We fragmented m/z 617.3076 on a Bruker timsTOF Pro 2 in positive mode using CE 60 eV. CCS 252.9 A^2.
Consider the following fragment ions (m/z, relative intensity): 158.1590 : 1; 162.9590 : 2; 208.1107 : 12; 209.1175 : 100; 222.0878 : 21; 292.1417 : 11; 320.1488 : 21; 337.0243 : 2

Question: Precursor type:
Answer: [2M+Na]+
Question: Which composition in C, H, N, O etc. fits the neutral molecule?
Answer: C16H19N5O
Question: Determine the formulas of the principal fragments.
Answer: 320.1488 C16H19N5NaO+, 222.0878 C13H13NNaO+, 209.1175 C13H16NNa+, 208.1107 C13H15NNa+
Question: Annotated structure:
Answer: C12(C)CCCCC1N(C(=O)Cn1cnnn1)c1ccccc12
